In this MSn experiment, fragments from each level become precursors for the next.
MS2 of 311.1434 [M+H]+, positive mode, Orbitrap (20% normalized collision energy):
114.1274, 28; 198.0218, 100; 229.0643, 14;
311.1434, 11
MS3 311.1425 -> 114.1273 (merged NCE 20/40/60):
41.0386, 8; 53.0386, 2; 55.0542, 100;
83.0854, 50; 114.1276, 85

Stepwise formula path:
C15H23N2O3S+ -(C8H7NO3S)-> C7H16N+
formula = C15H22N2O3S
smiles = CC(C(=O)N(C)C1CCCCC1)S(=O)(=O)c1ccccn1
